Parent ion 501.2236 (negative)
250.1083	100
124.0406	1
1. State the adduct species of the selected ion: [2M-H]-
2. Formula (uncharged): C13H17NO4
3. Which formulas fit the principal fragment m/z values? 250.1083 C13H16NO4-
4. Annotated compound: 4-(2-methylfuran-3-amido)cyclohexane-1-carboxylic acid
5. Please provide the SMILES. Cc1occc1C(=O)NC1CCC(C(=O)O)CC1
6. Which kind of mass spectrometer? Bruker timsTOF Pro 2
7. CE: 20 eV
8. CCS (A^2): 234.8
